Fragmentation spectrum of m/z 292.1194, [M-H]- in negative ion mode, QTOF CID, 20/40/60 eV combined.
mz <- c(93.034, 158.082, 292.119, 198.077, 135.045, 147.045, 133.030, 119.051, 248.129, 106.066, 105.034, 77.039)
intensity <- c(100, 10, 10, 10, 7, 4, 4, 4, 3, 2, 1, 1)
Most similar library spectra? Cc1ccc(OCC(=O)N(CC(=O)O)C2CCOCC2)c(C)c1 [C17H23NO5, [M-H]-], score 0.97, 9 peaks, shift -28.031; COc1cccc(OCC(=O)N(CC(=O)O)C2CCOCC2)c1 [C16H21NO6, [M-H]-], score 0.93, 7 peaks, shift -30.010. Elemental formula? C15H19NO5. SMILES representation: C(C(=O)O)N(C(=O)COc1ccccc1)C1CCOCC1. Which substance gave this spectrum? 2-[N-(oxan-4-yl)-2-phenoxyacetamido]acetic acid.
